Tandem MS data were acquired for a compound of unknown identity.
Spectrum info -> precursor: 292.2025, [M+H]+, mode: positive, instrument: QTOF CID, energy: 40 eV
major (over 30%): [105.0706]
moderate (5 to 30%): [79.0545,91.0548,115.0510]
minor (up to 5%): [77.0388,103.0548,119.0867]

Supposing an [M+H]+ ion, M works out to 292.2025 - 1.0073 = 291.1952 Da.
We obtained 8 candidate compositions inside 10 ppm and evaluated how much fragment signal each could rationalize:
C9H25N9S -0.5 ppm, 4%
C16H25N3O2 +1.9 ppm, 100%
C13H26FN3O3 -2.0 ppm, 8%
C9H22FN9O +7.2 ppm, 4%
C13H29N3O2S -9.7 ppm, 8%
Consensus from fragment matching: C16H25N3O2 (+1.9 ppm error, RDBE 6).
How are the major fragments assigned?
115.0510 C4H7N2O2+, loss of C12H19N
105.0706 C8H9+, loss of C8H17N3O2
103.0548 C8H7+, loss of C8H19N3O2
79.0545 C6H7+, loss of C10H19N3O2
77.0388 C6H5+, loss of C10H21N3O2; phenyl
Substructures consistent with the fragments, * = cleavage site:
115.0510 *CC(=O)NC(=O)NC
79.0545 *c1ccccc1
77.0388 *c1ccccc1
The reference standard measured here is 3-methyl-1-{2-[(2-methyl-2-phenylpentan-3-yl)amino]acetyl}urea, C16H25N3O2, CCC(NCC(=O)NC(=O)NC)C(C)(C)c1ccccc1.
Stereochemical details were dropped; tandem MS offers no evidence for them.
